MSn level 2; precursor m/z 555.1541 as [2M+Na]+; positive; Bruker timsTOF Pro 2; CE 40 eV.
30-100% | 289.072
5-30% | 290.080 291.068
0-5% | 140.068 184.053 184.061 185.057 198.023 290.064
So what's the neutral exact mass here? 266.0837
Suggest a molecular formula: C11H14N4O2S
Groups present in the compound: amide
Can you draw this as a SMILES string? n1nc(NC(=O)c2cc(C)on2)sc1CCCC
